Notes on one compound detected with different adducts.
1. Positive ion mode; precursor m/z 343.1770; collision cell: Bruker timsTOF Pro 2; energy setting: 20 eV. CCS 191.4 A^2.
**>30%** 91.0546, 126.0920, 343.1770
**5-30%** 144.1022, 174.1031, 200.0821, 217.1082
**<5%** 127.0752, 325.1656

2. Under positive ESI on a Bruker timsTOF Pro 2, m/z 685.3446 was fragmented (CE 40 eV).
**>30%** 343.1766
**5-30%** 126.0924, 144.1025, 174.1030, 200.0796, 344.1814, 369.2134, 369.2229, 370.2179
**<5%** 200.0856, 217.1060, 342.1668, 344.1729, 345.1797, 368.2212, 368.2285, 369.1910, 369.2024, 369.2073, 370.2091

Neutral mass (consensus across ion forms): 342.1697 from 343.1770 as [M+H]+, 342.1687 from 685.3446 as [2M+H]+
- Which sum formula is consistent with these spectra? C18H22N4O3
- What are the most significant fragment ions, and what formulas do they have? from the [M+H]+ precursor, 200.0821 C11H10N3O+, 174.1031 C10H12N3+, 144.1022 C7H14NO2+, 126.0920 C7H12NO+, 91.0546 C7H7+
- Annotated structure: O=C(Nc1cnn(Cc2ccccc2)c1)NC1CCC(C(=O)O)CC1
- Record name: 4-{[(1-benzyl-1H-pyrazol-4-yl)carbamoyl]amino}cyclohexane-1-carboxylic acid
